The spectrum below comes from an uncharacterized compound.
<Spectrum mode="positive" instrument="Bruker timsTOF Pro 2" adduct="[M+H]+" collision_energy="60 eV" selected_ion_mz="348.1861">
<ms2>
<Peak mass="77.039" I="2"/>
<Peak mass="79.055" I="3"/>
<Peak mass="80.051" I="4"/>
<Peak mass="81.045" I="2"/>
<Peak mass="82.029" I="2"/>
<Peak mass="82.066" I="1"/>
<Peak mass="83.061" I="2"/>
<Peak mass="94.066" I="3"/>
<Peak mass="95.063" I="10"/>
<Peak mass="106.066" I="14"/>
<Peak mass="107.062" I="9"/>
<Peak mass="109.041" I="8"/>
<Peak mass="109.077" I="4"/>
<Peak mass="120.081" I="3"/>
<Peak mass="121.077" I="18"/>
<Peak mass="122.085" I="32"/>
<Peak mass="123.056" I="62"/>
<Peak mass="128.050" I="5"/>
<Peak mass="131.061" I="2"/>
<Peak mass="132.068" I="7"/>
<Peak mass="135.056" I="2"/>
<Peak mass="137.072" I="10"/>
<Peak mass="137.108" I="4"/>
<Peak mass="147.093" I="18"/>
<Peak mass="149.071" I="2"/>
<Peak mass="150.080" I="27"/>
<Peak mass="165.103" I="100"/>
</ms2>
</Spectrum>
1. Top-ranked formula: C17H25N5OS
2. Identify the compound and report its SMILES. Cc1csc(N2CCN(C(=O)c3cn(C)nc3C(C)(C)C)CC2)n1
